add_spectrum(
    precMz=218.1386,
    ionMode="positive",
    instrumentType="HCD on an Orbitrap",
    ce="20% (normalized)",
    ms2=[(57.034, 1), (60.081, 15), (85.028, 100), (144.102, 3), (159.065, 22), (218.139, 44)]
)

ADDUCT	[M]+
FORMULA	C10H20NO4+
CLASS	Fatty acid esters
NP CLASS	Fatty acids; Fatty esters
NAME	Propionyl-L-Carnitine
SMILES	CCC(=O)OC(CC(=O)O)C[N+](C)(C)C
REPORTED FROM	Homo sapiens
